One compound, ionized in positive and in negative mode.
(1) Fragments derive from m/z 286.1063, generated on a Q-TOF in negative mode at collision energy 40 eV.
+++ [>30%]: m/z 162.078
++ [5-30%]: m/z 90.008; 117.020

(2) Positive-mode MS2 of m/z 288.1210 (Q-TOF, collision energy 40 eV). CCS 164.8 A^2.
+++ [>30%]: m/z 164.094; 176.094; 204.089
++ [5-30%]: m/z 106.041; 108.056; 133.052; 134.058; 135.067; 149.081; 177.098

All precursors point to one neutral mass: 287.1136 from 286.1063 as [M-H]-; 287.1137 from 288.1210 as [M+H]+.
What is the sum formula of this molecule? C12H13N7O2
What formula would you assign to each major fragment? from the [M+H]+ precursor, 204.089 C9H10N5O+, 176.094 C8H10N5+, 164.094 C7H10N5+, 135.067 C6H7N4+, 133.052 C6H5N4+
Which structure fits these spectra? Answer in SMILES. CN(C)c1ncnc2c1ncn2CC(=O)Nc1ccon1
